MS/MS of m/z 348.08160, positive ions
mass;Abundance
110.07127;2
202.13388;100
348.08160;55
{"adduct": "[M+H]+", "neutral_mass": "347.0746", "formula": "C15H18BrN5", "fragments": "202.13388 C12H16N3+", "groups": "piperidine, pyrrolidine, pyrazole, aryl bromide", "smiles": "Cc1cncc(N2C3CCC2CC(n2cc(Br)cn2)C3)n1", "instrument": "Orbitrap ID-X", "collision_energy": "NCE 20%"}
